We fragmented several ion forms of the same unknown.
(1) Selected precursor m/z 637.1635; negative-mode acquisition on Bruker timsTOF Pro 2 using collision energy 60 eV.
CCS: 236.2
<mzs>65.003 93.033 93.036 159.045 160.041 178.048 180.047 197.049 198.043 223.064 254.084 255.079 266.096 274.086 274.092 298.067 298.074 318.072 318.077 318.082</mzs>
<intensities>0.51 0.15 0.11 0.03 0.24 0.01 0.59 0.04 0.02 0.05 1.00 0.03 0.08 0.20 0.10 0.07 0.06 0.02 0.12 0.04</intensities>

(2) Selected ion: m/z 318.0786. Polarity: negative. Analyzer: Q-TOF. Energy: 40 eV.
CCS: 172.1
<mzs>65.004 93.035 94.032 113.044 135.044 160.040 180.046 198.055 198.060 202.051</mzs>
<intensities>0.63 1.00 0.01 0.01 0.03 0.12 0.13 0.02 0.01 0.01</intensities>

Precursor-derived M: 319.0854 from 637.1635 as [2M-H]-, 319.0859 from 318.0786 as [M-H]-.
What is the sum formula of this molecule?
C16H14FNO5
Product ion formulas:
from the [M-H]- precursor, 180.046 C9H7FNO2-, 160.040 C9H6NO2-, 93.035 C6H5O-
Inferred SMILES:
O=C(c1ccc(Oc2ccccc2)o1)N1CCC(F)(C(=O)O)C1
Which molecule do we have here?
3-fluoro-1-(5-phenoxyfuran-2-carbonyl)pyrrolidine-3-carboxylic acid
